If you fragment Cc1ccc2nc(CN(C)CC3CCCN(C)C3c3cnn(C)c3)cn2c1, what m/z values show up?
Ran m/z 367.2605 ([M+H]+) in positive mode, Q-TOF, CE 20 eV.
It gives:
367.2607 ... 24 = C21H31N6+ / 192.1500 ... 5 = C11H18N3+ / 188.1189 ... 100 = C11H14N3+ / 145.0769 ... 11 = C9H9N2+.
CCS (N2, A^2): 189.5
